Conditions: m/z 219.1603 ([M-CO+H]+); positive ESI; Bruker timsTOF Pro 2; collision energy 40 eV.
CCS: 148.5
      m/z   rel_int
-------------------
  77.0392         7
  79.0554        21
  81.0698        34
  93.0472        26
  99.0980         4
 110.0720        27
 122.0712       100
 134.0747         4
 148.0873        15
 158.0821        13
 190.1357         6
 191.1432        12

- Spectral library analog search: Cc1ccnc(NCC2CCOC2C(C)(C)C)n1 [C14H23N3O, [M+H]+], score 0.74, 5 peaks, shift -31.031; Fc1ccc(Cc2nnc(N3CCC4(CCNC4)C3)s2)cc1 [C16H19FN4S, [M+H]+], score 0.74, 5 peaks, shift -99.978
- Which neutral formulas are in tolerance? C13H18N4O (-0.5 ppm), C8H18F4N4 (+4.8 ppm), C12H23ClN2O (-7.9 ppm); 7 CHNOPSFCl formulas within 10 ppm
- MolecularFormula: C13H18N4O
- Precursor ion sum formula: C12H19N4+
- Which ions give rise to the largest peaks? 122.0712 C6H8N3+; 110.0720 C5H8N3+; 93.0472 C5H5N2+; 81.0698 C6H9+; 79.0554 C6H7+
- Name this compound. 4-(4-methylpyrimidin-2-yl)-decahydroquinoxalin-2-one
- Canonical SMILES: Cc1ccnc(N2CC(=O)NC3CCCCC32)n1
